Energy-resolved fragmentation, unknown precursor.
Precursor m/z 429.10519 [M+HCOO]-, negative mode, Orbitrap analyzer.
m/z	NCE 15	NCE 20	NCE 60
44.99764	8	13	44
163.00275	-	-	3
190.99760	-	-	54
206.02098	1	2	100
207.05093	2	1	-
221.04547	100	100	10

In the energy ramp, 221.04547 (C11H9O5-) starts as the base peak and 206.02098 (C10H6O5-) ends as it.
Assign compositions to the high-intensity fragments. 221.04547 C11H9O5-, 206.02098 C10H6O5-, 44.99764 CHO2-. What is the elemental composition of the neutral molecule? C17H20O10. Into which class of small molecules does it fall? Coumarins and derivatives / Coumarin glycosides. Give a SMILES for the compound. O=c1ccc2cc(OC)c(OC3OC(CO)C(O)C(O)C3O)c(OC)c2o1. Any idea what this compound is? Calycanthoside.
